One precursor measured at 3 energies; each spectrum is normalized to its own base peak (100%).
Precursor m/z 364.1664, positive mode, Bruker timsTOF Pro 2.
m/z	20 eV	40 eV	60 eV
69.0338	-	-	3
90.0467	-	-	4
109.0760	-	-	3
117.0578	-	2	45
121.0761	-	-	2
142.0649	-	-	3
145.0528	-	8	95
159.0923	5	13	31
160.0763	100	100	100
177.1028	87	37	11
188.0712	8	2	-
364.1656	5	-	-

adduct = [M+H]+
formula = C21H21N3O3
smiles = COc1ccc2[nH]cc(CC(=O)Nc3ccccc3N3CCCC3=O)c2c1
